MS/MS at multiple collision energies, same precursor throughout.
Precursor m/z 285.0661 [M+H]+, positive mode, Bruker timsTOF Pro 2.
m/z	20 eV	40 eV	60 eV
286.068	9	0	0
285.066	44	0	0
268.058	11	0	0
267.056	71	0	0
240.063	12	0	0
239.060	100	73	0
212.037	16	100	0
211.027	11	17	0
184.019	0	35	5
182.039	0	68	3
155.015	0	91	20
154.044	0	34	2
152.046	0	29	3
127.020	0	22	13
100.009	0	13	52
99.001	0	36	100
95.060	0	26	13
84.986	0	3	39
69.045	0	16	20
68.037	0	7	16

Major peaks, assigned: 267.056 C10H11N4O3S+; 239.060 C9H11N4O2S+. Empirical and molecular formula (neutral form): C10H12N4O4S. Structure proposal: CC(Sc1nc2c([nH]1)c(=O)n(C)c(=O)n2C)C(=O)O. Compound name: 2-[(1,3-dimethyl-2,6-dioxo-2,3,6,7-tetrahydro-1H-purin-8-yl)sulfanyl]propanoic acid.
